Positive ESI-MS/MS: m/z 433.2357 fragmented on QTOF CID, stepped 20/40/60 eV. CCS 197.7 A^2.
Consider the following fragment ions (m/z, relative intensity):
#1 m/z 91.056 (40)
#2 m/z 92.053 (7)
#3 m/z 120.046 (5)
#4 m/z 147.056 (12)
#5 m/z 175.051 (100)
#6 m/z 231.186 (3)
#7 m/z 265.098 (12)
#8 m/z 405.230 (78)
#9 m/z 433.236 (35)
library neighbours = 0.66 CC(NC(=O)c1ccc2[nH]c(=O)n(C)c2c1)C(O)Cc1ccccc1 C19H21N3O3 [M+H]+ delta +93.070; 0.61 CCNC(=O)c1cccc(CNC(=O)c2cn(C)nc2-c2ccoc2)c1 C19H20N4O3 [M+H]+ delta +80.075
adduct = [M+H]+
formula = C24H28N6O2
fragments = 120.046 C7H6NO+; 91.056 C7H7+
smiles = COc1ccc(C(=O)N2CCC3(CCN(Cc4ccccc4)C3)CC2)cc1-n1cnnn1
